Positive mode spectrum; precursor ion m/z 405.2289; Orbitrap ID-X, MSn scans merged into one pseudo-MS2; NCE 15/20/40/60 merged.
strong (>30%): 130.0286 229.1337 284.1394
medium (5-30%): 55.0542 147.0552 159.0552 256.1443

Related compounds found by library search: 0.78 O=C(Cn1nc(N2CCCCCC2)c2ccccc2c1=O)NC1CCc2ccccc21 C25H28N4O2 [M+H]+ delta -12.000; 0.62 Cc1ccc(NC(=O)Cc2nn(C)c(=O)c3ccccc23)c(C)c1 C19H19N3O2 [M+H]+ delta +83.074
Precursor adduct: [M+H]+
What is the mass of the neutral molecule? 404.2212
So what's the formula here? C24H28N4O2
Give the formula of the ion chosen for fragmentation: C24H29N4O2+
What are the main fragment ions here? 284.1394 C16H18N3O2+, 256.1443 C15H18N3O+, 147.0552 C8H7N2O+, 130.0286 C8H4NO+, 55.0542 C4H7+
Title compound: 2-[4-(AZEPAN-1-YL)-1-OXO-1,2-DIHYDROPHTHALAZIN-2-YL]-N-(2,4-DIMETHYLPHENYL)ACETAMIDE
Structure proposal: Cc1ccc(NC(=O)Cn2nc(N3CCCCCC3)c3ccccc3c2=O)c(C)c1
